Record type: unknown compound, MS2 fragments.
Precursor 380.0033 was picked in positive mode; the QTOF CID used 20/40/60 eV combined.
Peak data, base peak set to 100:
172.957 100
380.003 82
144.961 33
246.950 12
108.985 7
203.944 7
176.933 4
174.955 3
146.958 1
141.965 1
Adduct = [M+H]+
Formula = C16H11Cl2N3O2S
Name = 2,5-dichloro-N-[3-(3-methoxyphenyl)-1,2,4-thiadiazol-5-yl]benzamide
Smiles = COc1cccc(-c2nsc(NC(=O)c3cc(Cl)ccc3Cl)n2)c1
